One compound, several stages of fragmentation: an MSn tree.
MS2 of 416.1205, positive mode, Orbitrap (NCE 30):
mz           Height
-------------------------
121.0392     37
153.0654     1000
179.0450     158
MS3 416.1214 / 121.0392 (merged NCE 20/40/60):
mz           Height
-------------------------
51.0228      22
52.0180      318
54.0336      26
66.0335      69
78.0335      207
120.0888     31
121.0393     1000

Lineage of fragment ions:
C21H17F3N3O3+, minus C15H12F3NO2 gives C6H5N2O+
- PRECURSOR_TYPE: [M+H]+
- Formula: C21H16F3N3O3
- Annotated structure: COc1ccncc1C(=O)NC(=O)Nc1ccc(-c2ccccc2)c(C(F)(F)F)c1
- Chemical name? S1P1 Agonist III
